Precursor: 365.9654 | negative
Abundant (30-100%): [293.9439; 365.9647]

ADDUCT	[M-H]-
NEUTRAL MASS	366.9725
FORMULA	C11H14BrNO6S
GROUPS	carboxylic acid; methoxy; sulfonamide; benzene ring; aryl bromide
SMILES	COc1cc(S(=O)(=O)NCCC(=O)O)c(OC)cc1Br
NAME	3-(4-bromo-2,5-dimethoxybenzenesulfonamido)propanoic acid
INSTRUMENT	Bruker timsTOF Pro 2
COLLISION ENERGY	20 eV
CCS	168.5
